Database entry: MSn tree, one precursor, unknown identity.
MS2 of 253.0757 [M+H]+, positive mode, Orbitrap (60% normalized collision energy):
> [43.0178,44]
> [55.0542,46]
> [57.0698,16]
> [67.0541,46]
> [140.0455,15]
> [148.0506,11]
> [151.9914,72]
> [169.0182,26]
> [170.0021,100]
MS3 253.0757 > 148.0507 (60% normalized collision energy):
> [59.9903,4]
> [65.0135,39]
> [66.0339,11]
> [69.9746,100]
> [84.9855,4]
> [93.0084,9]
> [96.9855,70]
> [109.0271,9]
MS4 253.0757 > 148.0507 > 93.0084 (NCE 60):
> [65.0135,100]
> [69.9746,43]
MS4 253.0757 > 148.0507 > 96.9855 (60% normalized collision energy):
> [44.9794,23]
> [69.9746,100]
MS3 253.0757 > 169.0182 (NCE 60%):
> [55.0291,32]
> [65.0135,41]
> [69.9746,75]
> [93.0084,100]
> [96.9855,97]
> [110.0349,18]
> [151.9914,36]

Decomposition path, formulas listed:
C10H13N4O2S+ -(C5H8O)-> C5H5N4OS+
Q: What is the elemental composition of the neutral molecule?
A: C10H12N4O2S
Q: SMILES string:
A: n1c[nH]c2c(=O)[nH]c(=S)n(CC3CCCO3)c12
